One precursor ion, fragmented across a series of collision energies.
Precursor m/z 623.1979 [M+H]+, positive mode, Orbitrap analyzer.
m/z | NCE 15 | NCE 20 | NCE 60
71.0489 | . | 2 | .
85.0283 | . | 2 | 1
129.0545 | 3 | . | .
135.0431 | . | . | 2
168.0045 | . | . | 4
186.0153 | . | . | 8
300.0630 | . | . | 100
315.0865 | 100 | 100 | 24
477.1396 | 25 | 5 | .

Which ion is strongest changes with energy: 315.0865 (C17H15O6+) at the low end, 300.0630 (C16H12O6+) at the high end.
{"fragments": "477.1396 C23H25O11+; 315.0865 C17H15O6+; 300.0630 C16H12O6+", "formula": "C29H34O15", "class": "Flavonoid glycosides", "smiles": "COc1ccc(-c2cc(=O)c3c(O)c(OC)c(OC4OC(COC5OC(C)C(O)C(O)C5O)C(O)C(O)C4O)cc3o2)cc1", "name": "Pectolinarin", "reported_from": "Cirsium japonicum, Linaria vulgaris and 5 more"}
